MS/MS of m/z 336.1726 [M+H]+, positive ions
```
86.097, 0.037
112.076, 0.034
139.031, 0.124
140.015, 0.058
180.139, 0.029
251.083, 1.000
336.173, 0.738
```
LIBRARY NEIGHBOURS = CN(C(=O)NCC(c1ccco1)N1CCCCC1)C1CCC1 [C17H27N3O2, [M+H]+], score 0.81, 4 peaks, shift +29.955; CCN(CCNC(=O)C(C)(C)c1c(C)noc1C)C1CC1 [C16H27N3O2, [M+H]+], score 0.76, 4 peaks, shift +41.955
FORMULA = C17H22FN3O3
PRECURSOR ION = C17H23FN3O3+
FRAGMENTS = 251.083 C12H12FN2O3+; 140.015 C6H3FNO2+; 139.031 C6H4FN2O+
NEUTRAL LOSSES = C5H11N (piperidine) to 251.083
GROUPS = amide; pyridine; piperidine; aryl fluoride
SMILES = O=C(NC1CCC(C(=O)N2CCCCC2)C1)c1cc(F)cnc1O
INSTRUMENT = Bruker timsTOF Pro 2
COLLISION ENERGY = 20 eV
CCS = 181.2
